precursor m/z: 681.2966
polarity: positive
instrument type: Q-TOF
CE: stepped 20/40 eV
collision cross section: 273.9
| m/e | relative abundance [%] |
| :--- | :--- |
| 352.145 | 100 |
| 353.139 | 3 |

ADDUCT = [2M+Na]+
NEUTRAL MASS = 329.1540
FORMULA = C18H20FN3O2
